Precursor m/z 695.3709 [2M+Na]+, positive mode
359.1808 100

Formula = C15H24N6O3
Fragments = 359.1808 C15H24N6NaO3+
Instrument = Bruker timsTOF Pro 2
Collision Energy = 40 eV
Ccs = 251.3
